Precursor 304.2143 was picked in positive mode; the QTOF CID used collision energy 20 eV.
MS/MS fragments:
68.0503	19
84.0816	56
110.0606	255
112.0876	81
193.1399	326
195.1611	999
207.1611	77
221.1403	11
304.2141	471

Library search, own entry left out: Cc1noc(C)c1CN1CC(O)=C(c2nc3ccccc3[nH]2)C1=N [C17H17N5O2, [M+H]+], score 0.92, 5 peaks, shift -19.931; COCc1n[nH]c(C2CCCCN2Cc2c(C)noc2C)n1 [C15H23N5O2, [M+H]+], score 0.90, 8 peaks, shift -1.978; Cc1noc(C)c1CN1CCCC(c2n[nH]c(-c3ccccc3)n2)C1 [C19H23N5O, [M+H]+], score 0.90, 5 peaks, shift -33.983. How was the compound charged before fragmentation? [M+H]+. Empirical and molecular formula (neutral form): C16H25N5O. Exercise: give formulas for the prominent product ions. 207.1611 C11H19N4+, 195.1611 C10H19N4+, 112.0876 C5H10N3+, 110.0606 C6H8NO+, 84.0816 C5H10N+. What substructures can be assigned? tertiary amine, piperidine. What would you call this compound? 1-[(3,5-dimethyl-1,2-oxazol-4-yl)methyl]-2-[5-(propan-2-yl)-1H-1,2,4-triazol-3-yl]piperidine. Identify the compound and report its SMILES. Cc1noc(C)c1CN1CCCCC1c1n[nH]c(C(C)C)n1.
